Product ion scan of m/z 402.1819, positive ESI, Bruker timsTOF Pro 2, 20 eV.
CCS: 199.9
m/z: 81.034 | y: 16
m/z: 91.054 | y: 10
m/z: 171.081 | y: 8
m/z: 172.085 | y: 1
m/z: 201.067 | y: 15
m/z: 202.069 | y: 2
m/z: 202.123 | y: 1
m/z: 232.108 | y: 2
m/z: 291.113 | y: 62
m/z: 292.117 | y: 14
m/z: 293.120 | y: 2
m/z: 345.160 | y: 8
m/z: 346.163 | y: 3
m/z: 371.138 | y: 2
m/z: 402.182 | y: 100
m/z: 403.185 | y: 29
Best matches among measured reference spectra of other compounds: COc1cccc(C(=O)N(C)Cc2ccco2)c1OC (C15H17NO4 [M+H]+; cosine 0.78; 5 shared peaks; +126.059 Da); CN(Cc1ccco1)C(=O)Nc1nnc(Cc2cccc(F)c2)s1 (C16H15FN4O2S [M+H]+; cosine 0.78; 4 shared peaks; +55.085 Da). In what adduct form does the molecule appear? [M+H]+. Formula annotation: C24H23N3O3. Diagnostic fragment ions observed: 91.054 = benzyl/tropylium. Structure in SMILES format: COc1ccc(-c2nn(Cc3ccccc3)cc2C(=O)N(C)Cc2ccco2)cc1. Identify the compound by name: 1-benzyl-N-[(furan-2-yl)methyl]-3-(4-methoxyphenyl)-N-methyl-1H-pyrazole-4-carboxamide.
